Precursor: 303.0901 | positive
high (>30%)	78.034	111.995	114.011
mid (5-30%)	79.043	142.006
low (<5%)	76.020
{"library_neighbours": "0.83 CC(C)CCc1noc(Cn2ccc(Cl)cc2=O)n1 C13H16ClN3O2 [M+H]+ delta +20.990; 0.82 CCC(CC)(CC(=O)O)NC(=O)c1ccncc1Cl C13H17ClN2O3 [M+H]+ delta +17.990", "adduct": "[M+H]+", "formula": "C16H15ClN2O2", "precursor_ion": "C16H16ClN2O2+", "fragments": "114.011 C5H5ClN+; 111.995 C5H3ClN+; 78.034 C5H4N+", "rdbe": "10", "smiles": "O=C(Cn1cc(Cl)ccc1=O)N1CCCc2ccccc21", "instrument": "Bruker timsTOF Pro 2", "collision_energy": "60 eV", "ccs": "248.8"}
